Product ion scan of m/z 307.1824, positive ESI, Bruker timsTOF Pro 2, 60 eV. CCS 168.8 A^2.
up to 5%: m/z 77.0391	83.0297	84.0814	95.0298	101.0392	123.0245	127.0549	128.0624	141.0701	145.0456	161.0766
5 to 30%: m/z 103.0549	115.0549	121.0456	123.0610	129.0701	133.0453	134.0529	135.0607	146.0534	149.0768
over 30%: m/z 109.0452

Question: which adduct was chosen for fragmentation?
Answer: [M+H]+
Question: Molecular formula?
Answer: C17H23FN2O2
Question: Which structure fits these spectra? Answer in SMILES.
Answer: NCC1CCN(C(=O)C2(c3cccc(F)c3)CCOCC2)C1
